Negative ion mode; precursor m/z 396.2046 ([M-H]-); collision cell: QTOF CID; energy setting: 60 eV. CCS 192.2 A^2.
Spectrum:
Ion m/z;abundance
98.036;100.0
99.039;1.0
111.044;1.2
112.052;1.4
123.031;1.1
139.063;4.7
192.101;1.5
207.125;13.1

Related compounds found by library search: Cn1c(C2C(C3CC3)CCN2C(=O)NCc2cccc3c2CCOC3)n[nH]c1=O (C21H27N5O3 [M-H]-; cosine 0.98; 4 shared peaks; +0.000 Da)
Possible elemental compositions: C18H36FNO3S2 (-0.5 ppm), C14H33ClN7O2P (-0.8 ppm), C21H27N5O3 (+1.2 ppm), C13H32ClN9OS (-5.1 ppm), C18H37Cl2N3S (+8.4 ppm); 53 CHNOPSFCl formulas within 10 ppm
State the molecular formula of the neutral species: C21H27N5O3
Annotate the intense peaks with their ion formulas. 207.125 C10H15N4O-; 139.063 C5H7N4O-; 98.036 C3H4N3O-
Count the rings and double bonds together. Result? 11
Connectivity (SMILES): Cn1c(C2C(C3CC3)CCN2C(=O)NCc2ccc3c(c2)COCC3)n[nH]c1=O
